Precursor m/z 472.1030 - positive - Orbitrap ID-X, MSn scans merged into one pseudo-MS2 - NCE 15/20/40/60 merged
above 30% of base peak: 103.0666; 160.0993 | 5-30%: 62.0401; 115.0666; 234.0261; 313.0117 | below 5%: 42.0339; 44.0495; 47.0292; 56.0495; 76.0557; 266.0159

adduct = [M+H]+
neutral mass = 471.0959
formula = C17H19F2N7O3S2
precursor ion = C17H20F2N7O3S2+
fragments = 313.0117 C12H10FN2O3S2+, 160.0993 C5H11FN5+, 56.0495 C3H6N+, 47.0292 C2H4F+, 42.0339 C2H4N+
smiles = Cc1nc(NC(=O)NCCc2nnn(CCF)n2)sc1-c1ccc(S(C)(=O)=O)c(F)c1
name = NVP-QAV-572
